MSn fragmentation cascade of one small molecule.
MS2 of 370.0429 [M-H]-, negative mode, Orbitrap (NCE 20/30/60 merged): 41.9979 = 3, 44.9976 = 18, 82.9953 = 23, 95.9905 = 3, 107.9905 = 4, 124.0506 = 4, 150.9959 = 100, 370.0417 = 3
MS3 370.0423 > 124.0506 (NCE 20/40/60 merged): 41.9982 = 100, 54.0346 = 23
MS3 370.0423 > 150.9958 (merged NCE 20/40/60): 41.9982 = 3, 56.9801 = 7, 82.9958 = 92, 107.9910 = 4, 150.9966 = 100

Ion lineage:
C16H12N5O2S2- -(C11H6N2OS2)-> C5H6N3O-
1. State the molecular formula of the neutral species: C16H13N5O2S2
2. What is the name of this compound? 1-METHYL-N-({5-[3-(THIOPHEN-2-YL)-1,2,4-OXADIAZOL-5-YL]THIOPHEN-2-YL}METHYL)-1H-PYRAZOLE-5-CARBOXAMIDE
3. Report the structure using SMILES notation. Cn1nccc1C(=O)NCc1ccc(-c2nc(-c3cccs3)no2)s1
